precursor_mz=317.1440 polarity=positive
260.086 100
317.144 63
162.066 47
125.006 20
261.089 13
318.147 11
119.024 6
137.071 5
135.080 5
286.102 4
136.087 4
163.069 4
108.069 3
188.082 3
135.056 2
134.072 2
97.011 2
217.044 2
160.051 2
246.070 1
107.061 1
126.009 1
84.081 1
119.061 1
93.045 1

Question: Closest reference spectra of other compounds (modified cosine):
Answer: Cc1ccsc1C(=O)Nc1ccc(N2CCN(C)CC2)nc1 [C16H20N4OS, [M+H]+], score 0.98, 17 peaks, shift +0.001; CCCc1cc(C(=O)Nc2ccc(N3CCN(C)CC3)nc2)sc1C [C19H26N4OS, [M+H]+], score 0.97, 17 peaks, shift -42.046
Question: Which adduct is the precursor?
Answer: [M+H]+
Question: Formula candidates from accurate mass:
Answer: C16H20N4OS (+3.0 ppm), C12H25FO6S (+3.6 ppm), C15H24O5S (+7.2 ppm), C17H21N2O2P (+8.4 ppm); 42 CHNOPSFCl formulas within 10 ppm
Question: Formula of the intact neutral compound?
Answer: C16H20N4OS
Question: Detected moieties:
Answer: amide, tertiary amine, pyridine, piperazine, thiophene
Question: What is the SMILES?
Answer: C1CN(c2ccc(NC(=O)c3cc(C)cs3)cn2)CCN1C
Question: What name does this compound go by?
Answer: 4-methyl-N-[6-(4-methylpiperazin-1-yl)pyridin-3-yl]thiophene-2-carboxamide
Question: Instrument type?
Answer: Bruker timsTOF Pro 2
Question: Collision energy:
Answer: stepped 20/40/60 eV
Question: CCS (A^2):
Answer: 183.5
